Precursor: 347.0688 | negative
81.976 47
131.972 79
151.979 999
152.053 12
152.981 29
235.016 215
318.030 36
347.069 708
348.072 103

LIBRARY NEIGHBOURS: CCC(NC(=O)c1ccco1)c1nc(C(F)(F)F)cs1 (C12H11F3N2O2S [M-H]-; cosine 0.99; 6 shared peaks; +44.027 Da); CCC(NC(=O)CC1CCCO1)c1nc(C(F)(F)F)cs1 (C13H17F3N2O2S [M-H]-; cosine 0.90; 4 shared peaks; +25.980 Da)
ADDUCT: [M-H]-
NEUTRAL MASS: 348.0755
CANDIDATE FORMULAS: C14H15F3N2O3S (+1.5 ppm), C13H14F2N2O7 (-2.4 ppm), C17H9FN6O2 (-2.9 ppm); 116 CHNOPSFCl formulas within 10 ppm
FORMULA: C14H15F3N2O3S
FRAGMENTS: 318.030 C12H9F3N2O3S-, 235.016 C8H6F3N2OS-, 151.979 C4HF3NS-, 131.972 C4F2NS-, 81.976 C3NS-
SMILES: CCC(NC(=O)c1ccc(COC)o1)c1nc(C(F)(F)F)cs1
INSTRUMENT: Bruker timsTOF Pro 2
COLLISION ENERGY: 20 eV
CCS: 179.3
